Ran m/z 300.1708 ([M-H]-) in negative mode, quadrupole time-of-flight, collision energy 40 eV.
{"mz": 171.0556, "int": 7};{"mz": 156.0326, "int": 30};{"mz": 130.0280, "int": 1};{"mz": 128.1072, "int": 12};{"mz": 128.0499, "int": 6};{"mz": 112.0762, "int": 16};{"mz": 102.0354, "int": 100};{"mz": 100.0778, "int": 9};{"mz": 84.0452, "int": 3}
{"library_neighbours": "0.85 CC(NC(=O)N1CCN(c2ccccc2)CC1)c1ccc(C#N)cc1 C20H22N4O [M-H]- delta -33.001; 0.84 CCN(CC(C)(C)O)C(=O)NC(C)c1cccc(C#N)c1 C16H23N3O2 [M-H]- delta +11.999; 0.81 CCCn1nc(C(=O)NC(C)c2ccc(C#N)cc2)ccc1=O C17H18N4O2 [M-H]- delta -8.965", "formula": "C17H23N3O2", "fragments": "156.0326 C9H4N2O-; 128.1072 C7H14NO-; 112.0762 C6H10NO-; 102.0354 C7H4N-; 100.0778 C5H10NO-", "smiles": "CC(NC(=O)N1CCCC(C)(O)CC1)c1cccc(C#N)c1"}
